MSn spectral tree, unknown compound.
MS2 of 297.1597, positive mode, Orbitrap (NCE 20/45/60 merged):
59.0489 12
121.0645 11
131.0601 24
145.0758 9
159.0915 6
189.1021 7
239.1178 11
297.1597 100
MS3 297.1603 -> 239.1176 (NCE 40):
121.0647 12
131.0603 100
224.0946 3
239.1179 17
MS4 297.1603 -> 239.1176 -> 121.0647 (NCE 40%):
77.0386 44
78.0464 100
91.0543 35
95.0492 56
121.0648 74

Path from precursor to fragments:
C18H21N2O2+ -(C3H6O)-> C15H15N2O+ -(C7H6N2)-> C8H9O+
Q: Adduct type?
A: [M+H]+
Q: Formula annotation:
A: C18H20N2O2
Q: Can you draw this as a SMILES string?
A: COCCn1c(Cc2ccc(OC)cc2)nc2ccccc21
